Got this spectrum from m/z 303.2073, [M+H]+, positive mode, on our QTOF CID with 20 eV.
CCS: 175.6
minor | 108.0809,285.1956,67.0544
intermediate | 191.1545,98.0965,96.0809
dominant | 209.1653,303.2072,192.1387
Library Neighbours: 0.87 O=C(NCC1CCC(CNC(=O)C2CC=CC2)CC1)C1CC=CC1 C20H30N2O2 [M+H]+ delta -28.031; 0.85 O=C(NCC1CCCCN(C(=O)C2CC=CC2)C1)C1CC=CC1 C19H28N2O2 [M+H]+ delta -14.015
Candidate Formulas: C18H26N2O2 (+2.0 ppm), C8H24F2N8O2 (+3.3 ppm), C13H27ClN6 (+4.8 ppm), C15H30N2O2S (-9.2 ppm); 10 CHNOPSFCl formulas within 10 ppm
Formula: C18H26N2O2
Groups: amide, piperidine
Smiles: O=C(NCC1CCCN(C(=O)C2CC=CC2)C1)C1CC=CC1
